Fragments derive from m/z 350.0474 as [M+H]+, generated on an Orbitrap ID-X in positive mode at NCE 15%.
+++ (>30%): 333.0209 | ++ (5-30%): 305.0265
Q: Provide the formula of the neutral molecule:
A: C14H12ClN5O2S
Q: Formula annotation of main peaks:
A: 333.0209 C14H10ClN4O2S+, 305.0265 C13H10ClN4OS+
Q: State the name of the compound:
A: HS38
Q: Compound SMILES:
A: CC(Sc1nc2c(cnn2-c2cccc(Cl)c2)c(=O)[nH]1)C(N)=O
